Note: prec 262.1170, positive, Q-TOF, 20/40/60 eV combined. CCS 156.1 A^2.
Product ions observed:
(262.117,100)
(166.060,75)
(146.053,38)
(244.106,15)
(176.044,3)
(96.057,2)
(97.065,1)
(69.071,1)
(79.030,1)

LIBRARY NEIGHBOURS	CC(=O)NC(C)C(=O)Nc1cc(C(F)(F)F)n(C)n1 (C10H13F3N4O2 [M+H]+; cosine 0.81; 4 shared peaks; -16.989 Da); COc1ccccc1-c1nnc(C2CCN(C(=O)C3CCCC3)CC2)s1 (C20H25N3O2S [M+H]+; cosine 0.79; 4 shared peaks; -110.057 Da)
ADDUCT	[M+H]+
CANDIDATE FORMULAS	C13H18ClF2N (+0.5 ppm), C9H19F3NO2P (-3.2 ppm), C11H14F3N3O (+3.2 ppm), C10H19ClF3NO (-3.8 ppm), C8H15N5O5 (+9.2 ppm); 14 CHNOPSFCl formulas within 10 ppm
FORMULA	C11H14F3N3O
FRAGMENTS	244.106 C11H13F3N3+; 166.060 C5H7F3N3+
RDBE	5
SMILES	Cc1c(C(F)(F)F)n[nH]c1NC(=O)C1CCCC1
NAME	N-[4-methyl-3-(trifluoromethyl)-1H-pyrazol-5-yl]cyclopentanecarboxamide
